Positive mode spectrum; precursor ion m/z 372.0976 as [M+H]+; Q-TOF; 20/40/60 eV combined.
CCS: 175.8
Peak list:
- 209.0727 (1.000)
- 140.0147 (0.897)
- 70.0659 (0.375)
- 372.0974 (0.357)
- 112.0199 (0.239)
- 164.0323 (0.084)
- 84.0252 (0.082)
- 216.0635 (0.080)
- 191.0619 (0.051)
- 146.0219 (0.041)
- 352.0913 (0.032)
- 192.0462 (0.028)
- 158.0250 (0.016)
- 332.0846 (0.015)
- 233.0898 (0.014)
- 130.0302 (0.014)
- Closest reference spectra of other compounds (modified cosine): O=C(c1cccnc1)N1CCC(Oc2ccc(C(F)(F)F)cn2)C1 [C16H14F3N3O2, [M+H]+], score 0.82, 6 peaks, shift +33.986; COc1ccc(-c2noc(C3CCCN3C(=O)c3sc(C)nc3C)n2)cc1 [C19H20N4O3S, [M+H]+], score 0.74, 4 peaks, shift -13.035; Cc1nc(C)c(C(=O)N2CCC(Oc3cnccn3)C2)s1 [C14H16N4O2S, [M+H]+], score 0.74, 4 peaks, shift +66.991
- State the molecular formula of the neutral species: C16H13F4N3O3
- Which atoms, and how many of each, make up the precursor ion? C16H14F4N3O3+
- Determine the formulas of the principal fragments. 216.0635 C10H9F3NO+, 191.0619 C10H8FN2O+, 164.0323 C6H5F3NO+, 140.0147 C6H3FNO2+, 70.0659 C4H8N+
- Informative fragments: 70.0659 = pyrrolinium (proline/pyrrolidine immonium)
- What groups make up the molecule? amide; pyridine; pyrrolidine; trifluoromethyl; aryl fluoride
- Can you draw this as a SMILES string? O=C(c1cc(F)cnc1O)N1CCC(Oc2ccc(C(F)(F)F)cn2)C1
